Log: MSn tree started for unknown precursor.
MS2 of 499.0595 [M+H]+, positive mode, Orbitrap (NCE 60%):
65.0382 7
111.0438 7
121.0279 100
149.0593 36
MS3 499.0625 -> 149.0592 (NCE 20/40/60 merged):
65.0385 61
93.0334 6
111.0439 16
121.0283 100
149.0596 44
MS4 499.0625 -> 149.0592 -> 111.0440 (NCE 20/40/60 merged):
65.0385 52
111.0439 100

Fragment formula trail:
C21H24IO6+ -(C12H15IO4)-> C9H9O2+ -(C3H2)-> C6H7O2+
FORMULA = C21H23IO6
SMILES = CCOc1ccc(C(=O)Oc2c(I)c(OCC)cc(OCC)c2C(C)=O)cc1
